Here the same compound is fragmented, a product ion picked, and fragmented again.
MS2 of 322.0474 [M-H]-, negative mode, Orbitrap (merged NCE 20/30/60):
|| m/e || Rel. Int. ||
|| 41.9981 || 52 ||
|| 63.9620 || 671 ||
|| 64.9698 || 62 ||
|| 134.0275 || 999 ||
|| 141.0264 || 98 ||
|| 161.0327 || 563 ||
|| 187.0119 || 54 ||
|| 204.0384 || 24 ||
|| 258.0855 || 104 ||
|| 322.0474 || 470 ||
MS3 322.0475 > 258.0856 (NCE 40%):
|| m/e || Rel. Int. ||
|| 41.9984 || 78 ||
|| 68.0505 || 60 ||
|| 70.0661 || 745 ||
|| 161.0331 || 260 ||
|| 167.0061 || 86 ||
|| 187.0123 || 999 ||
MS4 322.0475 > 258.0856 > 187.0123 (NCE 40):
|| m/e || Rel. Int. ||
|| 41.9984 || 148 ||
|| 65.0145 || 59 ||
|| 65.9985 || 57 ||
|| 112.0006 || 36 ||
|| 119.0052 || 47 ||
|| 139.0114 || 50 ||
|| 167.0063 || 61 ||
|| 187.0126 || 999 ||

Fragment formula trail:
C11H11F3N3O3S- -(O2S)-> C11H11F3N3O- -(C4H9N)-> C7H2F3N2O-
FORMULA	C11H12F3N3O3S
SMILES	O=C(Nc1ccc(C(F)(F)F)nc1)N1CCS(=O)(=O)CC1
